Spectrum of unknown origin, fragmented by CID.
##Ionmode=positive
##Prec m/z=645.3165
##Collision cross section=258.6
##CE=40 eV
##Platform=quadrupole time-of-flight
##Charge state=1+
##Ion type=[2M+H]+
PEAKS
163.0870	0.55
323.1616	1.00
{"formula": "C17H18N6O", "smiles": "O=C(Nc1cccc(-c2nnc[nH]2)c1)c1n[nH]c2c1CCCCC2"}
